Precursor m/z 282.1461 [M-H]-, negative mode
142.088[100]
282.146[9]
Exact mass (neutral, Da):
283.1532
Formulas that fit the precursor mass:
C13H21N3O4 (+0.6 ppm), C12H26ClNO4 (-5.9 ppm), C11H18FN7O (-8.2 ppm); 16 CHNOPSFCl formulas within 10 ppm
From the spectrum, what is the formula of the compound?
C13H21N3O4
Give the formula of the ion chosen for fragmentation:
C13H20N3O4-
Groups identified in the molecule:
carboxylic acid, amide, urea, piperidine
Structure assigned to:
2-(1-{[(1r,3r)-3-carbamoylcyclobutyl]carbamoyl}piperidin-3-yl)acetic acid
Propose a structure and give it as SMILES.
C(C(=O)O)C1CCCN(C(=O)NC2CC(C(N)=O)C2)C1
Instrument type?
Bruker timsTOF Pro 2
Energy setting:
stepped 20/40/60 eV
Collision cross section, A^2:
162.3
